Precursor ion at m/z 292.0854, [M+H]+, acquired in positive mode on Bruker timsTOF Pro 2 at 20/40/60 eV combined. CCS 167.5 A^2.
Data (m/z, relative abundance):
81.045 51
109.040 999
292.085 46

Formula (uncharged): C14H14ClN3O2. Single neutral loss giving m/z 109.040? C9H10ClNO. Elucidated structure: CC1CN(C(=O)c2cn(C)cn2)c2cccc(Cl)c2O1.
